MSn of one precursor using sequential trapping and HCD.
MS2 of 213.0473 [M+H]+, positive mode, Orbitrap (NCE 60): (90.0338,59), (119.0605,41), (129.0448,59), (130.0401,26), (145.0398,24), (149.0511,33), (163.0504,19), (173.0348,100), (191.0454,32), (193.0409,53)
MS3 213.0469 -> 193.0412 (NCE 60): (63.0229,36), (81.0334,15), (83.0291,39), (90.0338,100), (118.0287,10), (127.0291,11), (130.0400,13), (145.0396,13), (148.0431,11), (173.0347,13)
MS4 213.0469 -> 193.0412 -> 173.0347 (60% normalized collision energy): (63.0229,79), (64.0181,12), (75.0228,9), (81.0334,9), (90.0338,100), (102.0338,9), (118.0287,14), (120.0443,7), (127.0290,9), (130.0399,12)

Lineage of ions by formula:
C9H7F2N2O2+ -(FH)-> C9H6FN2O2+ -(FH)-> C9H5N2O2+
{"formula": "C9H6F2N2O2", "smiles": "O=C(O)c1ccc2nc(C(F)F)[nH]c2c1"}
